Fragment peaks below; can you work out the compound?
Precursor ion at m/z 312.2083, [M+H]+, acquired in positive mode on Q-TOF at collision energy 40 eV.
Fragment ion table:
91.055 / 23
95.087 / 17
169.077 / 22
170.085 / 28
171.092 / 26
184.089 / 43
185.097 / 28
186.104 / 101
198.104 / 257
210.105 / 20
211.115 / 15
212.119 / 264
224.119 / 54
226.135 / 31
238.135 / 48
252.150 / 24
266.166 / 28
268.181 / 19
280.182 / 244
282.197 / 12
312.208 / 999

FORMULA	C19H25N3O
SMILES	COCC1CCCCN(c2ccnc(Cc3ccccc3)n2)C1
NAME	1-(2-benzylpyrimidin-4-yl)-3-(methoxymethyl)azepane
